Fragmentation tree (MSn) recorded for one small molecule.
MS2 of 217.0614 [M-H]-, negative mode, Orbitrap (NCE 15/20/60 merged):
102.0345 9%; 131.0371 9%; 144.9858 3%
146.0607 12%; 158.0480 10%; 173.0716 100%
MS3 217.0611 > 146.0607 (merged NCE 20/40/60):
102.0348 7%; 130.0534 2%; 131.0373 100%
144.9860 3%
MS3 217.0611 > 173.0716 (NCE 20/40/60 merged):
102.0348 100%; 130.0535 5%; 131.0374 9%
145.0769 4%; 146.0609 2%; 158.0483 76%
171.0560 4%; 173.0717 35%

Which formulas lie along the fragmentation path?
C11H9N2O3- -(CO2)-> C10H9N2O-
Which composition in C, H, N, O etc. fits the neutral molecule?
C11H10N2O3
SMILES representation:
Cn1nc(CC(=O)O)c2ccccc2c1=O
